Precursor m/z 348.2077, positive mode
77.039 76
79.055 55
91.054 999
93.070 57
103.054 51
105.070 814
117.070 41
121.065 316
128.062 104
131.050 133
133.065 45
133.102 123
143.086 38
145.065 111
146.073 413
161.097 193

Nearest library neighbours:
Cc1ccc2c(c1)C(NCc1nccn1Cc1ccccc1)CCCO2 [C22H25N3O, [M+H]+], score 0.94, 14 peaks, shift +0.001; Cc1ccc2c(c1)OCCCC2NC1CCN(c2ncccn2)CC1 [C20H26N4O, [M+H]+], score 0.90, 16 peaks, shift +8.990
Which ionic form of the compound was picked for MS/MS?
[M+H]+
Monoisotopic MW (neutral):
347.1998
Which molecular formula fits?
C22H25N3O
Major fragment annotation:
161.097 C11H13O+, 146.073 C8H8N3+, 121.065 C8H9O+, 105.070 C8H9+, 91.054 C7H7+
Key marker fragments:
91.054 = benzyl/tropylium, 77.039 = phenyl
Annotated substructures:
secondary amine, benzene ring, imidazole
Inferred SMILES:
Cc1ccc2c(c1)OCCCC2NCc1nccn1Cc1ccccc1
Instrument:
Bruker timsTOF Pro 2
Which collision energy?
60 eV
CCS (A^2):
180.8
